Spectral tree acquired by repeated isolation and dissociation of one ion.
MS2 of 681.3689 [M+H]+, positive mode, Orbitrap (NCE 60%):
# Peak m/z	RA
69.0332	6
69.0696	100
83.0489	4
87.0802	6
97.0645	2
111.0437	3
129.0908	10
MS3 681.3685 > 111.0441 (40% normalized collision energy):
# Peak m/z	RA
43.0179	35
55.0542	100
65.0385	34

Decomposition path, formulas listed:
C32H57O15+ -(C26H50O13)-> C6H7O2+
Molecular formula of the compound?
C32H56O15
Structural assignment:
CCC(C)C(OC(C)=O)C(=O)OC(C(=O)OC(C(=O)OC(C(=O)OCC(O)C(O)C(O)C(O)CO)C(C)CC)C(C)CC)C(C)CC
